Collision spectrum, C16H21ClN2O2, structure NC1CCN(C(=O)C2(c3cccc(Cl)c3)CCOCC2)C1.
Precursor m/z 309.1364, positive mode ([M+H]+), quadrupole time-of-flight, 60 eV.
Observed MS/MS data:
'165.0473' '11'
'142.0783' '23'
'141.0703' '16'
'139.0310' '12'
'137.0157' '34'
'130.0779' '78'
'129.0701' '59'
'128.0624' '20'
'125.0155' '100'
'115.0548' '33'
'103.0547' '17'
'102.0468' '13'
CCS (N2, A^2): 165.5
